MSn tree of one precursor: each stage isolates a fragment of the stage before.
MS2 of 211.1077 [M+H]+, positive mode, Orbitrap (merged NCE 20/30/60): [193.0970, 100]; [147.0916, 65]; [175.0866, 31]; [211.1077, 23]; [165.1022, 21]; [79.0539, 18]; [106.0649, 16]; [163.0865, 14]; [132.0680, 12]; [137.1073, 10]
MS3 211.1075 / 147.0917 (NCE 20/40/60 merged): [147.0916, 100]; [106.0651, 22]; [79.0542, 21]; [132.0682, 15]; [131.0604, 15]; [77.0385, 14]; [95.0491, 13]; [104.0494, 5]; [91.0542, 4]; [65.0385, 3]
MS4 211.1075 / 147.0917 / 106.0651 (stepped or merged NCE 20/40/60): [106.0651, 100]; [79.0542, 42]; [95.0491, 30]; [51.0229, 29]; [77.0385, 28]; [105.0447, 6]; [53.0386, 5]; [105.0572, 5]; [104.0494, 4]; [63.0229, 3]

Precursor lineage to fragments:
C10H15N2O3+, minus CH4O3 gives C9H11N2+, minus C2H3N gives C7H8N+
Formula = C10H14N2O3
Smiles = Cn1cc(C(=O)O)c(C2CCOCC2)n1
Name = 1-methyl-3-(oxan-4-yl)-1H-pyrazole-4-carboxylic acid
